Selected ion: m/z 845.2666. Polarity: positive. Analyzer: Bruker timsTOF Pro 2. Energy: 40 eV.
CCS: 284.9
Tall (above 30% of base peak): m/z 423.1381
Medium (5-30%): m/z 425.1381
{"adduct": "[2M+H]+", "formula": "C23H22N2O4S"}
